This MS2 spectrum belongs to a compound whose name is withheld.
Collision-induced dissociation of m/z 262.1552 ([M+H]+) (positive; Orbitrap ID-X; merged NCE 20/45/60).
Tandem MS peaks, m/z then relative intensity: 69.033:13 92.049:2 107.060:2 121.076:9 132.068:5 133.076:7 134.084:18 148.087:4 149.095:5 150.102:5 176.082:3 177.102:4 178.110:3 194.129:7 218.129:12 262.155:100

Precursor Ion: C14H20N3O2+
Formula: C14H19N3O2
Smiles: n1ccc(CNC(=O)C2CC2)cc1N1CCOCC1
